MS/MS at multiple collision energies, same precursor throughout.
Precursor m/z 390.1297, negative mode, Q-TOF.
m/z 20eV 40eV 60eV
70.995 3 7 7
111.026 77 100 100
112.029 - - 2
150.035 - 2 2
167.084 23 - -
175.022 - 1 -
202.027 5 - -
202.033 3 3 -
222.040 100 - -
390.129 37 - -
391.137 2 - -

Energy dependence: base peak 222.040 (C11H9FNOS-) at low CE -> 111.026 (C6H4FO-) at high CE.
{"adduct": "[M-H]-", "fragments": "222.040 C11H9FNOS-, 111.026 C6H4FO-", "formula": "C19H22FN3O3S", "name": "2-[(4-fluorophenoxy)methyl]-4-methyl-N-[2-oxo-1-(propan-2-yl)pyrrolidin-3-yl]-1,3-thiazole-5-carboxamide", "smiles": "c1cc(F)ccc1OCc1nc(C)c(C(=O)NC2CCN(C(C)C)C2=O)s1"}
